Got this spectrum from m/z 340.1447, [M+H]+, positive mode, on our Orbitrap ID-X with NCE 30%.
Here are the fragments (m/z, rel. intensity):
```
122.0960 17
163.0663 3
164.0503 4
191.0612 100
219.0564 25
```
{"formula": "C19H18FN3O2", "smiles": "Cc1ccc(C)c(NC(=O)Cn2[nH]c(-c3ccc(F)cc3)cc2=O)c1", "name": "N-(2,5-DIMETHYLPHENYL)-2-[3-(4-FLUOROPHENYL)-5-OXO-2,5-DIHYDRO-1H-PYRAZOL-1-YL]ACETAMIDE"}
